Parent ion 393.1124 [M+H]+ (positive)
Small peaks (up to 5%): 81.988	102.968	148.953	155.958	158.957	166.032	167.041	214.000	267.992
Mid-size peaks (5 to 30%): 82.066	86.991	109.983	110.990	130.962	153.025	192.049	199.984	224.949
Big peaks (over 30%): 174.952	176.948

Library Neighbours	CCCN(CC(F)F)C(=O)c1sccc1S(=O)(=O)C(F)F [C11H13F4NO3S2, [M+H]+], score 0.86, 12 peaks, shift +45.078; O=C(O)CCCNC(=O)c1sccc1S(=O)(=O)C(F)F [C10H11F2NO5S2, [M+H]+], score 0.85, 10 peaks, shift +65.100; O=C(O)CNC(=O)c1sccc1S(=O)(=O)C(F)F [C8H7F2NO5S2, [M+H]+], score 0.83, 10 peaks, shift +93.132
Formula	C16H22F2N2O3S2
Fragments	224.949 C6H3F2O3S2+; 199.984 C7H6NO2S2+; 176.948 C5H2FO2S2+; 174.952 C5H3O3S2+; 130.962 C4H3OS2+; 110.990 C5H3OS+; 109.983 C5H2OS+; 82.066 C5H8N+
Smiles	O=C(c1sccc1S(=O)(=O)C(F)F)N1CCCN(C2CCCC2)CC1
Instrument	Bruker timsTOF Pro 2
Collision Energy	60 eV
Ccs	178.4
